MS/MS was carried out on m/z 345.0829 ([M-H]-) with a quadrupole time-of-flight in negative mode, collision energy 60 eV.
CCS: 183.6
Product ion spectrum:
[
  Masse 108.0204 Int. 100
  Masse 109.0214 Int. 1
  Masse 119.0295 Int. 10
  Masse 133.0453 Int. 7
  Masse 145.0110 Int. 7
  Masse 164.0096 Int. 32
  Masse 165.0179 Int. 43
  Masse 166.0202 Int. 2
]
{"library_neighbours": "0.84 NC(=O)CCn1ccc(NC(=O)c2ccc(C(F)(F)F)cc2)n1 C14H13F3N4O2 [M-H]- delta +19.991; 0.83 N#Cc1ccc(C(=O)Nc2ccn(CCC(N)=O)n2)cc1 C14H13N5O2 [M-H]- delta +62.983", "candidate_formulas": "C16H15FN4O2S (+0.6 ppm), C12H23FO6S2 (-5.3 ppm), C10H17F3N4O4S (-6.0 ppm), C12H17F3O8 (+7.6 ppm), C13H16ClF5N2O (+8.8 ppm); 101 CHNOPSFCl formulas within 10 ppm", "formula": "C16H15FN4O2S", "smiles": "Cc1c(C(=O)Nc2ccn(CCC(N)=O)n2)sc2cc(F)ccc12"}
